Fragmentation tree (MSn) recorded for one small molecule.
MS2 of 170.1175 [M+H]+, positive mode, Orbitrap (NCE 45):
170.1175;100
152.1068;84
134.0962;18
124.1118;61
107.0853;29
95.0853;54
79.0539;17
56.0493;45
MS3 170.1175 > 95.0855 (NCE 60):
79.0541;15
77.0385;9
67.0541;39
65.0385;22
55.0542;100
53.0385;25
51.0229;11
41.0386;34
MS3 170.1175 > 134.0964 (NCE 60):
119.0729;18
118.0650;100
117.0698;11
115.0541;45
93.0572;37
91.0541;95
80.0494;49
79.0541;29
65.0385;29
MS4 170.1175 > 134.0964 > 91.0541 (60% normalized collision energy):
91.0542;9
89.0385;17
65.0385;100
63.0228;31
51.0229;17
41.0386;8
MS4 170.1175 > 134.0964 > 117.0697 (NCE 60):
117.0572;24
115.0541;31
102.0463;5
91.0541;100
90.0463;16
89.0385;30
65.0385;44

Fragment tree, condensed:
C9H16NO2+ -(C2H5NO2)-> C7H11+
C9H16NO2+ -(H4O2)-> C9H12N+ -(C2H5N)-> C7H7+
C9H16NO2+ -(H4O2)-> C9H12N+ -(H3N)-> C9H9+
1. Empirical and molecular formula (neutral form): C9H15NO2
2. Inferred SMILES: O=C(O)C1C2CCCC1CNC2
3. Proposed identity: 3-azabicyclo[3.3.1]nonane-9-carboxylic acid
